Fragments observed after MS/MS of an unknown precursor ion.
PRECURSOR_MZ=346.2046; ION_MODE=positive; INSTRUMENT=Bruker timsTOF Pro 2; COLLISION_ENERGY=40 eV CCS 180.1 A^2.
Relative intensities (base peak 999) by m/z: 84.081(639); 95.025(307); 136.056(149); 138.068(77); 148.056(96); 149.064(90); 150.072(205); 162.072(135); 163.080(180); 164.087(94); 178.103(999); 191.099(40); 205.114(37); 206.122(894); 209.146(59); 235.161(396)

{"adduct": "[M+H]+", "formula": "C18H24FN5O", "groups": "amide, tertiary amine, aniline nitrogen, benzene ring, piperazine, pyrazole, aryl fluoride", "smiles": "CCN1CCN(c2ccc(F)cc2C(C)NC(=O)c2cc[nH]n2)CC1"}
